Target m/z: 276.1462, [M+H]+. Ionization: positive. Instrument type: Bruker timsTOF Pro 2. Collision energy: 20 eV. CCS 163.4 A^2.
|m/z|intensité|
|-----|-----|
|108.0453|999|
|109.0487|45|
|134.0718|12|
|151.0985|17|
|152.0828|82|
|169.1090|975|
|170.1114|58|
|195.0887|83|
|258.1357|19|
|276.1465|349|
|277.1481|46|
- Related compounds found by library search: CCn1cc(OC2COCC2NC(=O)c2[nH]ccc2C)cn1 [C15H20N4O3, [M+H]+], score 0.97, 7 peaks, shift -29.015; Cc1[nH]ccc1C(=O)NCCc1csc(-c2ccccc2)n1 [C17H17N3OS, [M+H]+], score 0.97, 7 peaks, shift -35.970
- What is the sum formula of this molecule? C13H17N5O2
- MS2 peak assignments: 195.0887 C8H11N4O2+; 169.1090 C7H13N4O+; 152.0828 C7H10N3O+; 108.0453 C6H6NO+
- Tentative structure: Cc1[nH]ccc1C(=O)NCC1CCC(c2ncn[nH]2)O1
